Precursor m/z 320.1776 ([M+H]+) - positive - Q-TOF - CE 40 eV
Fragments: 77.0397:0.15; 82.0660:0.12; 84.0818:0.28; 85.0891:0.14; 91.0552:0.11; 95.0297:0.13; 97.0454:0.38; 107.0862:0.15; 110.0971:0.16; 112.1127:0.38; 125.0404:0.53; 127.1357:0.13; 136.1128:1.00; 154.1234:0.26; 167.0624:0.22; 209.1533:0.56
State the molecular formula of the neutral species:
C17H22FN3O2
Suggested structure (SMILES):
CC(Cc1nc(COc2ccccc2F)no1)C1CCNCC1
